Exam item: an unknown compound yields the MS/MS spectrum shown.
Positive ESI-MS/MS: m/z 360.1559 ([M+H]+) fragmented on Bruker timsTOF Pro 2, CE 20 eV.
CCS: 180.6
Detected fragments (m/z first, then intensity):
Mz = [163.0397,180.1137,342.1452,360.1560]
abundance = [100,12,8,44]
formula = C18H21N3O5
smiles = Cc1noc(CC2(O)CCCN(C(=O)c3cccc4c3OCCO4)C2)n1
name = 1-(2,3-dihydro-1,4-benzodioxine-5-carbonyl)-3-[(3-methyl-1,2,4-oxadiazol-5-yl)methyl]piperidin-3-ol
